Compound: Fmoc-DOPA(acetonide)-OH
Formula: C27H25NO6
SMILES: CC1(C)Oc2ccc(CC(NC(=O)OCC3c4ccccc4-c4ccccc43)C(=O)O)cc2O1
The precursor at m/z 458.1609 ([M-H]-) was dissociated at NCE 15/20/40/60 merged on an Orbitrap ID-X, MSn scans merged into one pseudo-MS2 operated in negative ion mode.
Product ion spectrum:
abundant [>30%]	236.0925 [C12H14NO4-] / 117.0346 [C8H5O-]
less abundant [5-30%]	262.0716 [C13H12NO5-] / 89.0397 [C7H5-] / 219.0661 [C12H11O4-] / 135.0452 [C8H7O2-] / 41.9983 [CNO-] / 72.0090 [C2H2NO2-]
